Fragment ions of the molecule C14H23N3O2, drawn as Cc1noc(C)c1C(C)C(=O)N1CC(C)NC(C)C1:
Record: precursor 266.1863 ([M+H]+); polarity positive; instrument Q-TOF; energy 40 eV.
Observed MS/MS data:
{82.066, 999} (C5H8N+)|{98.097, 98} (C6H12N+)|{113.108, 30} (C6H13N2+)|{115.124, 243} (C6H15N2+)|{124.076, 753} (C7H10NO+)|{209.129, 24} (C11H17N2O2+)
CCS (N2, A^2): 164.0
